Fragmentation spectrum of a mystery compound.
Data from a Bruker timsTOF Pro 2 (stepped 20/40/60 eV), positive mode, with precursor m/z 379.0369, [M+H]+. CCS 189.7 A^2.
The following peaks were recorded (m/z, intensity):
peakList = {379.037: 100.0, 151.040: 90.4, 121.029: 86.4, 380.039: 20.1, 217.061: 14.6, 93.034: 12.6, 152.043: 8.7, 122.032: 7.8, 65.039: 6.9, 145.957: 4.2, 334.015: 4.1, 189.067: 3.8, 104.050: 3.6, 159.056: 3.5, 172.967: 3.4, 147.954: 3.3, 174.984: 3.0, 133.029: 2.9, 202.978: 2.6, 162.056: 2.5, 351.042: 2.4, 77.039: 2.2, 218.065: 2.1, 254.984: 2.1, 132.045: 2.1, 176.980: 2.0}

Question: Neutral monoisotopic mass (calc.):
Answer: 378.0286
Question: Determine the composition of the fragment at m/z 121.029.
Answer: C7H5O2+
Question: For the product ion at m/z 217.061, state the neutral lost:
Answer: C5H4Cl2N2
Question: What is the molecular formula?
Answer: C16H12Cl2N4O3
Question: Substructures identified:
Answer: amide, pyridine, furan, pyrazole, aryl chloride
Question: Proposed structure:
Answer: O=C(Nc1cnn(-c2ncc(Cl)cc2Cl)c1)c1occ2c1CCOC2
